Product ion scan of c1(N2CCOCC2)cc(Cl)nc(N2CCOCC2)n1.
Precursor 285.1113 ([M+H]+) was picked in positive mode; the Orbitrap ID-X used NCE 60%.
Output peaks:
major [over 30%]: 197.0586 [C8H10ClN4+], 241.0849 [C10H14ClN4O+]. moderate [5 to 30%]: 69.0445, 87.9947, 93.0446, 95.0602, 129.0212, 134.0711 [C7H8N3+], 137.0708, 154.0164 [C6H5ClN3+], 156.0321 [C6H7ClN3+], 161.0820 [C8H9N4+], 170.0478 [C7H9ClN3+], 285.1113 [C12H18ClN4O2+]. minor [up to 5%]: 128.0259, 267.1006 [C12H16ClN4O+].
